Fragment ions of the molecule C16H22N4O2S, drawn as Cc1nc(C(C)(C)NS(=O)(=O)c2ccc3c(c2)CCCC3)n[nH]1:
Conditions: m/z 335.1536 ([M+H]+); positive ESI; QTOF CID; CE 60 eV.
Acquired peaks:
124.0876   100
96.0563   19
83.0611   13
84.0563   7
91.0554   4
68.0503   3
Collision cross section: 185.6
